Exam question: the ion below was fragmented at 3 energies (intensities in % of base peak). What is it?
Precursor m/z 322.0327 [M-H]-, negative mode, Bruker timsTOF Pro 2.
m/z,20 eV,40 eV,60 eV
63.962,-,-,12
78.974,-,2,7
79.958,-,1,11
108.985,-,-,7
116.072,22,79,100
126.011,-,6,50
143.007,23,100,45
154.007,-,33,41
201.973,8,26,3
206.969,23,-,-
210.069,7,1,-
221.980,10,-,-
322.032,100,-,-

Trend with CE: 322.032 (C12H14ClFNO4S-) dominant early, 116.072 (C5H10NO2-) dominant late.
Chemical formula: C12H15ClFNO4S. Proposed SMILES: CC(C)C(NS(=O)(=O)Cc1cc(Cl)ccc1F)C(=O)O.
